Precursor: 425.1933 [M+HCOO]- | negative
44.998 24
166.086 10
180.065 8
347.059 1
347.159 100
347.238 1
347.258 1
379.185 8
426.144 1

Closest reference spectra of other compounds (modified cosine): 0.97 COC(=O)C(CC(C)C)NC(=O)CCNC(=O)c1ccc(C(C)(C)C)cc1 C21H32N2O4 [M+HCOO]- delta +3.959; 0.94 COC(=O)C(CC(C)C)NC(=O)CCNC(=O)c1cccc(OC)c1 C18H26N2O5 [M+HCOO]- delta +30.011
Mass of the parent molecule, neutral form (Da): 380.1947
Molecular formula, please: C19H28N2O6
Fragment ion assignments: 44.998 CHO2-
What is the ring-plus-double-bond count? 7
Predicted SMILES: COC(=O)C(CC(C)C)NC(=O)CCNC(=O)c1ccc(OC)c(OC)c1
Which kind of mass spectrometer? Orbitrap ID-X
CE: NCE 15
